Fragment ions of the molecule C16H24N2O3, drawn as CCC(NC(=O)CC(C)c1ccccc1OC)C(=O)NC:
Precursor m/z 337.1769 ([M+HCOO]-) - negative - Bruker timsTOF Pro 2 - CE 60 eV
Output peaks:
**30-100%** 115.0870 [C5H11N2O-]	116.0505 [C8H6N-]	158.0614 [C10H8NO-]
**5-30%** 98.0609 [C5H8NO-]	113.0708 [C5H9N2O-]	144.0462	160.0750 [C10H10NO-]	183.0785
